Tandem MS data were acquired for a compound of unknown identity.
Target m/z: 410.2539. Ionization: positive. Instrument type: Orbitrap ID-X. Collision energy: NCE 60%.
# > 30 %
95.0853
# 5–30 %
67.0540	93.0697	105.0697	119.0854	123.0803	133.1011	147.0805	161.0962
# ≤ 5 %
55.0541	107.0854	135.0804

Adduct [M+NH4]+ -> M = 410.2539 - 18.0338 = 392.2201 Da
5 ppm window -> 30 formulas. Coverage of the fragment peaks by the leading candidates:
C22H32O6 +0.5 ppm, 100%
C16H25FN10O +1.0 ppm, 100%
C23H36OS2 -1.7 ppm, 100%
C23H28N4O2 -2.9 ppm, 100%
C23H33FO2S +3.9 ppm, 100%
Result: C22H32O6 (+0.5 ppm, RDBE 7). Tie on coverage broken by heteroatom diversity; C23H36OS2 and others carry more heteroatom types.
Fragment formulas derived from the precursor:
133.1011 C10H13+, loss of C12H23NO6
119.0854 C9H11+, loss of C13H25NO6
95.0853 C7H11+, loss of C15H25NO6
93.0697 C7H9+, loss of C15H27NO6
67.0540 C5H7+, loss of C17H29NO6
How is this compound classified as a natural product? Terpenoids / Sesquiterpenoids
ID: CC(=O)OC1(C)C(OC(=O)C2(C)OC2C)CCC2(C)CC(=O)C(=C(C)C)CC21  FORMULA: C22H32O6
